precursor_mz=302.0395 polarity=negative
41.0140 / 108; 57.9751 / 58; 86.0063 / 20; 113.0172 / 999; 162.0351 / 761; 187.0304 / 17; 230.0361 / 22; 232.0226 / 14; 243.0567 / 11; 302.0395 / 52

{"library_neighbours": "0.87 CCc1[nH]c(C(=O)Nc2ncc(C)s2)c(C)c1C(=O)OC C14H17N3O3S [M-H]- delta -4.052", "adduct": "[M-H]-", "formula": "C14H10FN3O2S", "groups": "amide; benzene ring; pyridine; thiazole; aryl fluoride", "smiles": "Cc1cnc(NC(=O)c2c[nH]c3c(F)cccc3c2=O)s1", "instrument": "Orbitrap ID-X", "collision_energy": "45% (normalized)"}
